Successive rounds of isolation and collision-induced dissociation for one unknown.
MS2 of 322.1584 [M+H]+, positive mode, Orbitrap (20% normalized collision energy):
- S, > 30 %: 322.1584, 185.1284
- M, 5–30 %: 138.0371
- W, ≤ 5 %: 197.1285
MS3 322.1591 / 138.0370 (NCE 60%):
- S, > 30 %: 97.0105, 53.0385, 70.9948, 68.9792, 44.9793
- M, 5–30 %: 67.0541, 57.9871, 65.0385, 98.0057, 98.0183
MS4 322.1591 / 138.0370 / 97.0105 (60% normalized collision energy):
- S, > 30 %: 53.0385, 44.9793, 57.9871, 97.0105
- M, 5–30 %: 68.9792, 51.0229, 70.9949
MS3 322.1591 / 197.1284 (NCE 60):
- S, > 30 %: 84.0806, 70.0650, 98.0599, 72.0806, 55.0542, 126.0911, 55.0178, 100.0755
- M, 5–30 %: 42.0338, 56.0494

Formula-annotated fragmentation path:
C16H24N3O2S+, minus C9H16N2O2 gives C7H8NS+, minus C2H3N gives C5H5S+
C16H24N3O2S+, minus C6H7NS gives C10H17N2O2+
FORMULA	C16H23N3O2S
SMILES	O=C(C1CN(Cc2nc3c(s2)CCC3)CCO1)N1CCCC1
